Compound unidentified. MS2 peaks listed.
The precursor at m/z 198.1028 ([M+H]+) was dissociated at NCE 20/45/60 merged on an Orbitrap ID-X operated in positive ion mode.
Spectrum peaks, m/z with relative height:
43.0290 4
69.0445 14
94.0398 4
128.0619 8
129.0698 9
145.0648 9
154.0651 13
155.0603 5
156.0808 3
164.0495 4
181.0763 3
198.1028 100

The [M+H]+ assignment implies a neutral mass of 198.1028 - 1.0073 = 197.0955 Da.
Filtering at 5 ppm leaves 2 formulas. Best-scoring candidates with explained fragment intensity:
C12H11N3 +1.1 ppm, 83%
C9H12FN3O -4.7 ppm, 63%
Most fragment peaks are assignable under C12H11N3, so it is kept (+1.1 ppm, RDBE 9).
Which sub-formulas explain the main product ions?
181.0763 C12H9N2+, loss of ammonia (H3N)
164.0495 C12H6N+, loss of H6N2
94.0398 C4H4N3+, loss of C8H8
Substructures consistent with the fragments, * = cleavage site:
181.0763 *c1nccc(C=Cc2ccccc2)n1
94.0398 *c1ccnc(N)n1
The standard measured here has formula C12H11N3 and structure c1(C=Cc2ccnc(N)n2)ccccc1.
Class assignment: Styrenes
